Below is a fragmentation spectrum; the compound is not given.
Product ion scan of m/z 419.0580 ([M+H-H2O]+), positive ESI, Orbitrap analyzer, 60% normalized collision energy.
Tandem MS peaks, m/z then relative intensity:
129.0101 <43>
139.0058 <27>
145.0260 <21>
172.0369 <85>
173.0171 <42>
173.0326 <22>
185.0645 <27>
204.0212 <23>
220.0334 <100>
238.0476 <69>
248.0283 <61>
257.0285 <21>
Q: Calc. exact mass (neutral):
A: 436.0609
Q: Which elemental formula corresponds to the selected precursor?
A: C19H12BClF3N2O3+
Q: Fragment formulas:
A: 257.0285 C12H7BClN2O2+, 238.0476 C12H7F3NO+, 145.0260 C7H4F3+
Q: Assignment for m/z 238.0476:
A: C12H7F3NO+
Q: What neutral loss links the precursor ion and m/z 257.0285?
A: C7H5F3O
Q: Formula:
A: C19H13BClF3N2O4
Q: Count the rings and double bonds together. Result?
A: 13
Q: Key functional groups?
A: amide, benzene ring, pyridine, trifluoromethyl, aryl chloride
Q: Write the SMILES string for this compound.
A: O=C(Nc1ccc(Cl)cc1B(O)O)c1ccc(Oc2ccc(C(F)(F)F)cc2)nc1
Q: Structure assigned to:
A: HSL-IN-1
